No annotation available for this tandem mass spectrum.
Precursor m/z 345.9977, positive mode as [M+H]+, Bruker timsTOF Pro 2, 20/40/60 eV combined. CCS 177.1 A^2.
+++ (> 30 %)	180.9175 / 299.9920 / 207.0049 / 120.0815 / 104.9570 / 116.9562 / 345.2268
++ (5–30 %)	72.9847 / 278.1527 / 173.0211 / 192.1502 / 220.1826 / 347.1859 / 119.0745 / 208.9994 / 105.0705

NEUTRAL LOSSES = CH2O2 (formic acid (or H2O + CO)) to 299.9920
FORMULA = C13H12ClNO4S2
SMILES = O=C(O)C(Cc1ccccc1)NS(=O)(=O)c1ccc(Cl)s1
